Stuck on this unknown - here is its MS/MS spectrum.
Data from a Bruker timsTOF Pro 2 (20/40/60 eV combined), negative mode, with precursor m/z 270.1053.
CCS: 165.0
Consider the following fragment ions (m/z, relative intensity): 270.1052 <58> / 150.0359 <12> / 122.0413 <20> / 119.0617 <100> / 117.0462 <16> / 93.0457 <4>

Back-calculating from [M-H]-, 270.1053 + 1.0073 yields a neutral mass of 271.1126 Da.
Formula: C15H14FN3O, +1.8 ppm, RDBE 10 (one of 21 candidates at 10 ppm).
Fragment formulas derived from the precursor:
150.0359 C8H5FNO-, loss of C7H8N2
122.0413 C7H5FN-, loss of C8H8N2O
119.0617 C7H7N2-, loss of C8H6FNO
117.0462 C7H5N2-, loss of C8H8FNO
93.0457 C5H5N2-, loss of C10H8FNO
Fragmentation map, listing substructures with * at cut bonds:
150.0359 *C(=O)NCc1ccc(F)cc1
122.0413 *NCc1ccc(F)cc1
119.0617 *c1cncnc1C1CC1
117.0462 *c1cncnc1C1CC1
So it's O=C(NCc1ccc(F)cc1)c1cncnc1C1CC1, which fits C15H14FN3O.
